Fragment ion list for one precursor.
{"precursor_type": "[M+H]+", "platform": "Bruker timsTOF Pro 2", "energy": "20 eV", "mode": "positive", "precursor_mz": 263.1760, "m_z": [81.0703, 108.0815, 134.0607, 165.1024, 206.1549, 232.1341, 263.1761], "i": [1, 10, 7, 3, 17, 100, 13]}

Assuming [M+H]+, what neutral mass results? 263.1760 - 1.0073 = 262.1687 Da.
How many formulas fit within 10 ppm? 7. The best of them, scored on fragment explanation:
C12H23FN2O3 -2.1 ppm, 86%
C15H22N2O2 +2.3 ppm, 100%
C10H23ClN6 +5.5 ppm, 91%
C8H19FN8O +8.2 ppm, 95%
The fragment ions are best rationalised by C15H22N2O2 (delta +2.3 ppm, RDBE 6).
Annotated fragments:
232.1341 C14H18NO2+, loss of methylamine (CH5N)
206.1549 C13H20NO+, loss of C2H3NO
165.1024 C9H13N2O+, loss of C6H10O
134.0607 C8H8NO+, loss of C7H15NO
108.0815 C7H10N+, loss of C8H13NO2
Output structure O=C(CCC(C)C)Nc1cccc(C(=O)NC)c1C, formula C15H22N2O2.
